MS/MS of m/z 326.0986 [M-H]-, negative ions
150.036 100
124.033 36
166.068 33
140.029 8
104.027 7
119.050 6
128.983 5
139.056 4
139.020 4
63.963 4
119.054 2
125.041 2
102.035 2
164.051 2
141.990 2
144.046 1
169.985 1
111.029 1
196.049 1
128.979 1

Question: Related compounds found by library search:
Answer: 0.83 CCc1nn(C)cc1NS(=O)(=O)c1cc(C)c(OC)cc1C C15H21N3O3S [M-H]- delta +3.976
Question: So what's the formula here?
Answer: C14H18FN3O3S
Question: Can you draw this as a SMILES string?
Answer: CCc1nn(C)cc1NS(=O)(=O)c1ccc(OC)c(F)c1C
Question: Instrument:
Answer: Bruker timsTOF Pro 2
Question: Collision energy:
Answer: 60 eV
Question: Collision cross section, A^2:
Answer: 174.6
